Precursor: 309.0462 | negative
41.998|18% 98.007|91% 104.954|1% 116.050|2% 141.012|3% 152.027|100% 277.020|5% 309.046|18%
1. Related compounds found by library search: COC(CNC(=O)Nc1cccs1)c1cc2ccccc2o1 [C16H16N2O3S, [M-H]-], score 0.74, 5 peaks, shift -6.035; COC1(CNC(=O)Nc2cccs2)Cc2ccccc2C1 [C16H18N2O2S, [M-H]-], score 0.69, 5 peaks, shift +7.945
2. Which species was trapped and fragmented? [M-H]-
3. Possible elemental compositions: C8H16F2O8S (+0.3 ppm), C10H14O11 (-0.4 ppm), C13H4F2N8 (+2.5 ppm), C14H15ClN2O2S (-2.6 ppm), C7H6F4N8O2 (-4.9 ppm); 44 CHNOPSFCl formulas within 5 ppm
4. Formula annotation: C14H15ClN2O2S
5. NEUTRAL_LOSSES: CH4O (methanol) to 277.020
6. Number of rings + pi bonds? 8
7. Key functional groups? methoxy; urea; benzene ring; thiophene; aryl chloride
8. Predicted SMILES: C(=O)(NCC(OC)c1ccccc1Cl)Nc1cccs1
9. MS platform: Orbitrap ID-X
10. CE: merged NCE 20/30/60
